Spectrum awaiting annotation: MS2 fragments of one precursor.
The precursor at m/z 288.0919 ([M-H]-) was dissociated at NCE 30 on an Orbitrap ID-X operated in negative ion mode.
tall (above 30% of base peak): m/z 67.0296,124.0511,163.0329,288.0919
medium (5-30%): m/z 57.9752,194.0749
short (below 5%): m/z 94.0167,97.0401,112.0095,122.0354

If [M-H]- is correct, the neutral compound is 288.0919 + 1.0073 = 289.0992 Da.
A 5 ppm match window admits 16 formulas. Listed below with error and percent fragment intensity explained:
C12H17ClFN3O2 -0.5 ppm, 93%
C10H13F2N5O3 +1.8 ppm, 76%
C13H15N5OS -1.9 ppm, 100%
Going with C13H15N5OS here - most fragments fit it, -1.9 ppm off, RDBE 9.
Interpreting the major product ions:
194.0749 C9H12N3S-, loss of C4H2N2O
163.0329 C8H7N2S-, loss of C5H7N3O
124.0511 C5H6N3O-, loss of C8H8N2S
67.0296 C3H3N2-, loss of C10H11N3OS
Each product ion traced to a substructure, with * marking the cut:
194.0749 *N(C)Cc1c(C)nc2sc(C)cn12
163.0329 *Cc1c(C)nc2sc(C)cn12
124.0511 *N(C)C(=O)c1cn[nH]c1
67.0296 *c1cn[nH]c1
Identified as c1(C(=O)N(C)Cc2c(C)nc3sc(C)cn23)cn[nH]c1 (molecular formula C13H15N5OS).
